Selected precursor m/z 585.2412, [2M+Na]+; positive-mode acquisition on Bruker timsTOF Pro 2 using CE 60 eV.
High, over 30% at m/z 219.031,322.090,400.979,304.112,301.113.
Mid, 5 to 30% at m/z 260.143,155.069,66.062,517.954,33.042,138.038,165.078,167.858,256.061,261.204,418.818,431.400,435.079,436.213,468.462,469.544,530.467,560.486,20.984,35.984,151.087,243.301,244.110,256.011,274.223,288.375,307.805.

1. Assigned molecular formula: C14H19NO5
2. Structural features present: carboxylic acid; amide; methoxy; furan
3. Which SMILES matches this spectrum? COC(C)(C)CC(=O)N1CCc2occc2C1C(=O)O
